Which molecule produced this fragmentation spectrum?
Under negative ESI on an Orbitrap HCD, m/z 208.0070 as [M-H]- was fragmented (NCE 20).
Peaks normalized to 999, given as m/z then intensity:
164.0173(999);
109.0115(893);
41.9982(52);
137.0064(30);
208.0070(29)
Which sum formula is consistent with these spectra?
C9H7NO3S
Enter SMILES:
O=C(O)Cn1sc2ccccc2c1=O
